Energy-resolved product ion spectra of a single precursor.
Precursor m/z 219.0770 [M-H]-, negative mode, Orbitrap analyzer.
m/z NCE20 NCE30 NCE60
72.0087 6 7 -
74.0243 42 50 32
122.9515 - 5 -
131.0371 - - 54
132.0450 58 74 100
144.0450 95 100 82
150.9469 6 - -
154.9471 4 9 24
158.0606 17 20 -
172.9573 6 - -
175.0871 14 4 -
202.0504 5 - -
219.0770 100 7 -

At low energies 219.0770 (C11H11N2O3-) dominates the spectrum; 132.0450 (C8H6NO-) does so at high energies.
{"formula": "C11H12N2O3", "np_class": "Amino acids and Peptides; Small peptides; Aminoacids", "smiles": "Oc1ccc2[nH]cc(CC(N)C(=O)O)c2c1", "name": "5-hydroxy-L-tryptophan", "reported_from": "Homo sapiens"}
